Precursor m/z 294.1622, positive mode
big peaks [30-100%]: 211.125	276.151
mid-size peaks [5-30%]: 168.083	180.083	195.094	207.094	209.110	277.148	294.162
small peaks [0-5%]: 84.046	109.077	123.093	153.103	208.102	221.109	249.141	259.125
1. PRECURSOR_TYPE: [M+H]+
2. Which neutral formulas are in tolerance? C12H21F2N3O3 (-0.6 ppm), C17H24ClNO (+1.0 ppm), C14H25ClFNO2 (-2.9 ppm), C15H20FN3O2 (+3.3 ppm), C8H17F2N9O (+8.6 ppm); 17 CHNOPSFCl formulas within 10 ppm
3. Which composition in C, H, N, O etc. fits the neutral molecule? C15H20FN3O2
4. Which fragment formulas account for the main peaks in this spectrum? 276.151 C15H19FN3O+; 211.125 C11H16FN2O+; 195.094 C10H12FN2O+
5. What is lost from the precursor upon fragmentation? H2O (water) to 276.151
6. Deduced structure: COc1cc(F)ccc1N1CCN(C(=O)C2(N)CC2)CC1
7. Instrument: Bruker timsTOF Pro 2
8. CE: 20 eV
9. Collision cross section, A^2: 169.5
